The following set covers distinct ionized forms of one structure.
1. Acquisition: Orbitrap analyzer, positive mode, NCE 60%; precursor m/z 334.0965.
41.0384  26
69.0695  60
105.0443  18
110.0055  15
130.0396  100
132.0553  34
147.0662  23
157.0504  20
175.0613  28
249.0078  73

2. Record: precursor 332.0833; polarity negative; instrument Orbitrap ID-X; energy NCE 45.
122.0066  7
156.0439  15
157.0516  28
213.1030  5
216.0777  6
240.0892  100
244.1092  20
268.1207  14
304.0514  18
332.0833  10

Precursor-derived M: 333.0892 from 334.0965 as [M+H]+; 333.0906 from 332.0833 as [M-H]-.
formula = C14H15N5O3S
fragments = from the [M-H]- precursor, 304.0514 C12H10N5O3S-, 268.1207 C14H14N5O-, 240.0892 C12H10N5O-, 157.0516 C8H5N4-
smiles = CC1(NC(=O)c2ccc3c(c2)S(=O)(=O)Nc2ncnn2-3)CCC1
